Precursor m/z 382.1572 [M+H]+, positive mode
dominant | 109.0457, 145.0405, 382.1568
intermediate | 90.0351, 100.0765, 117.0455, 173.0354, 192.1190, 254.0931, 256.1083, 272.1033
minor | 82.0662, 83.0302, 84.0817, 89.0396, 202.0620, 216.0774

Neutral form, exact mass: 381.1489. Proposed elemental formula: C21H20FN3O3. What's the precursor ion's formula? C21H21FN3O3+. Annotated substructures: amide, benzene ring, piperidine, aryl fluoride. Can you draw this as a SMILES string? O=C(c1n[nH]c2ccccc2c1=O)N1CCC(OCc2ccc(F)cc2)CC1. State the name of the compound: 3-{4-[(4-fluorophenyl)methoxy]piperidine-1-carbonyl}-1,4-dihydrocinnolin-4-one. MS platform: Bruker timsTOF Pro 2. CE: 20/40/60 eV combined. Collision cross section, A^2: 185.7.
